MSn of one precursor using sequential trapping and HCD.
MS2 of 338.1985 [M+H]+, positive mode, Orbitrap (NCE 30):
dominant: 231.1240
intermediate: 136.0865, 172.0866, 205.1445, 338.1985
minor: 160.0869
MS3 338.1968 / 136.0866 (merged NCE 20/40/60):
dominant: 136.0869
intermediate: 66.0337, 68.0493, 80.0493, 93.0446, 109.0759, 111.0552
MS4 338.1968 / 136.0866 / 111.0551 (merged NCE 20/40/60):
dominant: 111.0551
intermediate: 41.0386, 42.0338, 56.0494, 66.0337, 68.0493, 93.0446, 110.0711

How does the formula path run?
C19H24N5O+, minus C12H14N2O gives C7H10N3+
Q: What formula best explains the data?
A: C19H23N5O
Q: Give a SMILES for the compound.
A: Cc1ccnc(N2CC3CN(C(=O)Nc4ccccc4C)CC3C2)n1
